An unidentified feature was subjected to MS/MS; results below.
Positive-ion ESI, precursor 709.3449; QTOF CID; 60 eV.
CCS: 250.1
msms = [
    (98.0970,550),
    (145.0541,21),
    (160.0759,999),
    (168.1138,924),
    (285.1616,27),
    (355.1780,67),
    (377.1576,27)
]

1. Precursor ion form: [2M+H]+
2. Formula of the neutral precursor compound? C19H22N4O3
3. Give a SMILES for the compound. COc1ccc2[nH]cc(CC(=O)N3CCCCCC3c3ncon3)c2c1
